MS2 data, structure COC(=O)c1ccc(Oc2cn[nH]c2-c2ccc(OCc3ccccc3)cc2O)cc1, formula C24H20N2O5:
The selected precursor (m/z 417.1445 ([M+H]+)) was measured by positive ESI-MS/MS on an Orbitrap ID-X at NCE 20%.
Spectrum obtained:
dominant (over 30%):
91.0537 [C7H7+] 417.1448 [C24H21N2O5+]
intermediate (5 to 30%):
266.1044
minor (up to 5%):
295.0709 [C16H11N2O4+] 326.0893 [C17H14N2O5+] 339.0990 [C18H15N2O5+] 385.1183 [C23H17N2O4+]
